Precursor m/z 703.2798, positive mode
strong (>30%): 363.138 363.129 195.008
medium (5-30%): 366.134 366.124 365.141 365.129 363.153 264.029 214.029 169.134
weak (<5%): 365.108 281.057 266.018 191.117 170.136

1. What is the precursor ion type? [2M+Na]+
2. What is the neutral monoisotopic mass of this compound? 340.1457
3. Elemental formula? C16H24N2O4S
4. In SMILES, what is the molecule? CC1CCCN(C(=O)NCCOc2ccc(S(C)(=O)=O)cc2)C1
5. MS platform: Bruker timsTOF Pro 2
6. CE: 60 eV
7. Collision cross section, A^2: 247.3
